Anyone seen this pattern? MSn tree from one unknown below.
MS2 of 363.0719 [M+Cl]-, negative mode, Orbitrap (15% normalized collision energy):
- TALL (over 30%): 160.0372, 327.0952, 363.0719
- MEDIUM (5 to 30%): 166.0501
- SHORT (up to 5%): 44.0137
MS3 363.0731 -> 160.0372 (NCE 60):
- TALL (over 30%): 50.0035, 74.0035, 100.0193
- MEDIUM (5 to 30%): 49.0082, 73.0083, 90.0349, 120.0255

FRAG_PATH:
C15H15ClF3N2O3- -(C8H10ClNO3)-> C7H5F3N-
{"formula": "C15H15F3N2O3", "smiles": "O=C(NCCC(O)c1ccco1)Nc1ccc(C(F)(F)F)cc1"}
